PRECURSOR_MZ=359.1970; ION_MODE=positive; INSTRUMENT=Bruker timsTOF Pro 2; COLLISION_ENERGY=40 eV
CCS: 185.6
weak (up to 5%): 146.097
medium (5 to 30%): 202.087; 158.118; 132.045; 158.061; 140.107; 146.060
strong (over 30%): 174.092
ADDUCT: [M+H]+
FORMULA: C20H26N2O4
SMILES: c1cccc2c1NC(=O)C(CCC(=O)N1CCCCC1CCC(=O)O)C2
NAME: 3-{1-[3-(2-oxo-1,2,3,4-tetrahydroquinolin-3-yl)propanoyl]piperidin-2-yl}propanoic acid
